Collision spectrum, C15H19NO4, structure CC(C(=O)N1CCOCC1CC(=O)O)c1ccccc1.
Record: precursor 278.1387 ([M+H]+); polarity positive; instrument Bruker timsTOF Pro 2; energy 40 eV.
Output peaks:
**SMALL (below 5%)** 146.082 [C6H12NO3+]
**MEDIUM (5-30%)** 77.039 [C6H5+],79.055 [C6H7+],103.055 [C8H7+]
**LARGE (above 30% of base peak)** 86.061 [C4H8NO+],105.070 [C8H9+]
Collision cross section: 159.4
